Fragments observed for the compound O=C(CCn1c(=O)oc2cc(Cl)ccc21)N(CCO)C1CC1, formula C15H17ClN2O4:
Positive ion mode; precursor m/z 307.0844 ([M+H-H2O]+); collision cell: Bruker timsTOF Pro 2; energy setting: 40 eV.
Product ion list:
- weak (0-5%): 51.9710; 53.0117; 86.0475; 179.1197
- medium (5-30%): 138.1026
- strong (30-100%): 138.0920 [C8H12NO+]; 175.0532
Ion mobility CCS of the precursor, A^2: 167.4
